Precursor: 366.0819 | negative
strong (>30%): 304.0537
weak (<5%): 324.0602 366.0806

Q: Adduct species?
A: [M-H]-
Q: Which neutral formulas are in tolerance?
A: C21H13N5S (0.0 ppm), C9H13F3N9O2P (+2.7 ppm), C11H22N5O3PS2 (-2.7 ppm), C18H14FN5OS (-3.1 ppm), C11H21Cl2F2N3O4 (+4.0 ppm); 61 CHNOPSFCl formulas within 5 ppm
Q: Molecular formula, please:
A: C18H14FN5OS
Q: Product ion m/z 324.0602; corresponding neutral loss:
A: CH2N2
Q: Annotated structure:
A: CC1(c2cc(NC(=O)c3ccc(C#N)cn3)ccc2F)C=CSC(N)=N1
Q: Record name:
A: Atabecestat
Q: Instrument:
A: Orbitrap ID-X
Q: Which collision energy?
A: NCE 20
